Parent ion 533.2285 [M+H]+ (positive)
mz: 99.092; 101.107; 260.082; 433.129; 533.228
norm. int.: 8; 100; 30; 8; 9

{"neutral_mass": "532.2198", "formula": "C29H27F3N6O", "fragments": "433.129 C24H16F3N4O+; 260.082 C16H10N3O+; 101.107 C5H13N2+; 99.092 C5H11N2+", "class": "Anilides", "smiles": "Cc1ccc(C(=O)Nc2ccc(CN3CCN(C)CC3)c(C(F)(F)F)c2)cc1C#Cc1cnc2ccnn2c1", "instrument": "Orbitrap ID-X", "collision_energy": "20% (normalized)"}
